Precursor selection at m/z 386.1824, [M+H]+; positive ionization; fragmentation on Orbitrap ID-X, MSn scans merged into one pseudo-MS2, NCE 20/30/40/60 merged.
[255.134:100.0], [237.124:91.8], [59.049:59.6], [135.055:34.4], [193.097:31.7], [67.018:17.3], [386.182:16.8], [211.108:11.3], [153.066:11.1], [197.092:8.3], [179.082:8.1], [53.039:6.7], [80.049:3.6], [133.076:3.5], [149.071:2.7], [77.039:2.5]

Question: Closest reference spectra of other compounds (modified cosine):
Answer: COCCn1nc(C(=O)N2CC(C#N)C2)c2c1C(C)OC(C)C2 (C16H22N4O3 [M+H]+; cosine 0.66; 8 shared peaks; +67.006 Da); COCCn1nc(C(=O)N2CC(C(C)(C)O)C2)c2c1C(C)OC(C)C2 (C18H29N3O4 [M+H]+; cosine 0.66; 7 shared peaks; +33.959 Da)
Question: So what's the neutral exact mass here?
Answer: 385.1750
Question: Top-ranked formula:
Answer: C19H23N5O4
Question: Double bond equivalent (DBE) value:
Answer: 11
Question: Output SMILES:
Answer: C1C(=O)Nc2cnccc2N1C(=O)c1nn(CCOC)c2c1CC(C)OC2C
